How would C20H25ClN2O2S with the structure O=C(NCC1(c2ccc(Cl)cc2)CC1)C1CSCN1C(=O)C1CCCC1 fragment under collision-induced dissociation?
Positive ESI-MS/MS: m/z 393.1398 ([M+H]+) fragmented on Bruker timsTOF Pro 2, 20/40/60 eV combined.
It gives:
69.070 51
88.022 48
97.065 41
129.070 4
130.078 7
137.016 8
165.047 10
182.073 8
184.080 55
194.073 4
212.075 100
297.083 21
393.142 3
